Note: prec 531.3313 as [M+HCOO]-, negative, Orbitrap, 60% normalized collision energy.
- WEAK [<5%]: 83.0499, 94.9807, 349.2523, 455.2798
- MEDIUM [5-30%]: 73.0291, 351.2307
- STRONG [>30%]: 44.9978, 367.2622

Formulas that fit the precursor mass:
C30H46O5 (-2.9 ppm), C22H48ClFN4O4 (-3.5 ppm), C23H46ClF3N4O (+3.9 ppm), C31H50S2 (-4.7 ppm); 39 CHNOPSFCl formulas within 5 ppm
Elemental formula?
C30H46O5
What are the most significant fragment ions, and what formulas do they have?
455.2798 C28H39O5-, 367.2622 C25H35O2-, 351.2307 C24H31O2-, 83.0499 C5H7O-, 73.0291 C3H5O2-
What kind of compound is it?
Triterpenoids
What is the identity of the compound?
11-Anhydro-16-oxoalisol A
Enter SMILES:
CC(CC(O)C(O)C(C)(C)O)C1=C2C=CC3C4(C)CCC(=O)C(C)(C)C4CCC3(C)C2(C)CC1=O
